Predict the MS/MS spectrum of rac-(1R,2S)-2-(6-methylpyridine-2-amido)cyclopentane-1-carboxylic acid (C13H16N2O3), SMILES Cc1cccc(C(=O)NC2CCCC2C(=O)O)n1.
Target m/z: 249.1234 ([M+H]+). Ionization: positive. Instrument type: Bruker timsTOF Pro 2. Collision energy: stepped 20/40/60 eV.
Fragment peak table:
92.050 [25.0] <C6H6N+>; 95.050 [100.0] <C6H7O+>; 119.061 [7.1] <C7H7N2+>; 120.046 [2.6] <C7H6NO+>; 137.072 [5.3] <C7H9N2O+>; 231.114 [26.0] <C13H15N2O2+>; 249.123 [5.9] <C13H17N2O3+>
